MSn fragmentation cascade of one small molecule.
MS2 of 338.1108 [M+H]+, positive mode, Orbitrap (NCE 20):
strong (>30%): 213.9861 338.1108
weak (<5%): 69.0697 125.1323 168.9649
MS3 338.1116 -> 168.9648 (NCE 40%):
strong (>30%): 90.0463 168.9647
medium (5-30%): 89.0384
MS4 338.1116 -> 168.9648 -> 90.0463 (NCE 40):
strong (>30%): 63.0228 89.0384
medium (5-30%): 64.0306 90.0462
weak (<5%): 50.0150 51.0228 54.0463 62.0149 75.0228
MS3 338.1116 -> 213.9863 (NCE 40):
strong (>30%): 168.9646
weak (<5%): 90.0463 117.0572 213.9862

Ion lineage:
C17H25BrNO+ -(C10H19NO)-> C7H6Br+ -(Br)-> C7H6+
C17H25BrNO+ -(C9H16)-> C8H9BrNO+
Formula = C17H24BrNO
Smiles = CC1CC(NC(=O)Cc2ccc(Br)cc2)CC(C)(C)C1
